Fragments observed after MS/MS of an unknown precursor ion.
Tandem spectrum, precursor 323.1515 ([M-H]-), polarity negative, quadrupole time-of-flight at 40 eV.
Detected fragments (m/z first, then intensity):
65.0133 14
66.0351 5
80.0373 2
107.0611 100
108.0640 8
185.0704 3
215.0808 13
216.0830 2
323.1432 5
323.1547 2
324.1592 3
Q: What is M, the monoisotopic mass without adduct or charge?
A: 324.1586
Q: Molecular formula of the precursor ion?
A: C18H19N4O2-
Q: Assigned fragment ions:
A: 215.0808 C12H11N2O2-; 107.0611 C6H7N2-; 66.0351 C4H4N-; 65.0133 C3HN2-
Q: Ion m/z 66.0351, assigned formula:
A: C4H4N-
Q: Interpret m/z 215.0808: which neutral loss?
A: C6H8N2
Q: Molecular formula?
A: C18H20N4O2
Q: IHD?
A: 11
Q: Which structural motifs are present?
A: amide; lactam; benzene ring; pyrazole
Q: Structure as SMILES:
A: O=C(NCc1cccc(N2CCCC2=O)c1)c1cc(C2CC2)[nH]n1
